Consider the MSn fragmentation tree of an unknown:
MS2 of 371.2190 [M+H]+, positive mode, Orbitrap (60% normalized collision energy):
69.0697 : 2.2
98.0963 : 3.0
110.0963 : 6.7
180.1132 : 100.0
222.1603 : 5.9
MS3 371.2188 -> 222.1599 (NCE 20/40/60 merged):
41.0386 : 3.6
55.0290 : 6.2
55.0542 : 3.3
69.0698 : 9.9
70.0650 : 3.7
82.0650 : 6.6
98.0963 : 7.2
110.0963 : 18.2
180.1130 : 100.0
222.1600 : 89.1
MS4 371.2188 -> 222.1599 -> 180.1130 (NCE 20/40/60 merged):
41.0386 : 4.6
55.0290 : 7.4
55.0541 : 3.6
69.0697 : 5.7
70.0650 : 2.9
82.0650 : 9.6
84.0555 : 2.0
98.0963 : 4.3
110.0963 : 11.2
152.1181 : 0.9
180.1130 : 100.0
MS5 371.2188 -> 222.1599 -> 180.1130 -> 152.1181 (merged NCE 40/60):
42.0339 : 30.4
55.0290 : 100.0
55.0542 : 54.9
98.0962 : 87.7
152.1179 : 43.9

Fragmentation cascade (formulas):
C19H27N6O2+ -(C7H7N3O)-> C12H20N3O+ -(C3H6)-> C9H14N3O+ -(CO)-> C8H14N3+
Question: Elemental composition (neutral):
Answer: C19H26N6O2
Question: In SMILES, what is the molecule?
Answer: Cc1cn2nc(OCC3CCN(Cc4nc(C(C)C)no4)CC3)ccc2n1
